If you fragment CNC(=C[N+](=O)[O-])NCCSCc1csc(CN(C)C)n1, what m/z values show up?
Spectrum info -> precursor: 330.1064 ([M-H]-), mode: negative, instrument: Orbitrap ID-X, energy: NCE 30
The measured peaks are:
Major (above 30% of base peak) | 142.0618	142.9865	187.0365
Moderate (5-30%) | 60.0086	116.0461
